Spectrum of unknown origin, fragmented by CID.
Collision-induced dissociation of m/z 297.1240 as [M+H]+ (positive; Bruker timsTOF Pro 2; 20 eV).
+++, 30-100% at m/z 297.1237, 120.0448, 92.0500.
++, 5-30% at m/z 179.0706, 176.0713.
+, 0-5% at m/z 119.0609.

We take [M+H]+, so the intact neutral weighs 297.1240 - 1.0073 = 296.1167 Da.
Against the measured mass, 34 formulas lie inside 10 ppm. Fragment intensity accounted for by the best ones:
C14H17FN2O4 -1.7 ppm, 100%
C17H16N2O3 +2.1 ppm, 100%
C12H17ClN6O +5.0 ppm, 100%
C11H17N6O2P +5.6 ppm, 100%
C14H20N2O3S -9.3 ppm, 100%
Candidate C17H16N2O3 preferred (+2.1 ppm, RDBE 11); candidates such as C14H17FN2O4 achieve the same coverage only with more heteroatom kinds.
The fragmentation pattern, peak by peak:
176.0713 C10H10NO2+, loss of C7H7NO
120.0448 C7H6NO+, loss of C10H11NO2
92.0500 C6H6N+, loss of C11H11NO3
Interpreted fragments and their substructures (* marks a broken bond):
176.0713 *N1Cc2ccc(C(=O)OC)cc2C1
120.0448 *C(=O)c1ccc(C)cn1
92.0500 *c1ccc(C)cn1
Solution: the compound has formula C17H16N2O3 and SMILES c1nc(C(=O)N2Cc3ccc(C(=O)OC)cc3C2)ccc1C.
